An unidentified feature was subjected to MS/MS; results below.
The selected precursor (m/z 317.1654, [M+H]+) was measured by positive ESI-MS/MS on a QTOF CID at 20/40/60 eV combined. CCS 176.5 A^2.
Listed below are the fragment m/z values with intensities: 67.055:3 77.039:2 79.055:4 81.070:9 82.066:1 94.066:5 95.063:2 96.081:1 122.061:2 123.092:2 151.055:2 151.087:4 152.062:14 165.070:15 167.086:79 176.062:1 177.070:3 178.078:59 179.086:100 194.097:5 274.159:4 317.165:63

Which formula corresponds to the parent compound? C21H20N2O. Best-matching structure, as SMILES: N#CC1(C(=O)N2Cc3ccccc3-c3ccccc3C2)CCCC1. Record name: 1-{9-azatricyclo[9.4.0.0,2,7]pentadeca-1(15),2,4,6,11,13-hexaene-9-carbonyl}cyclopentane-1-carbonitrile.
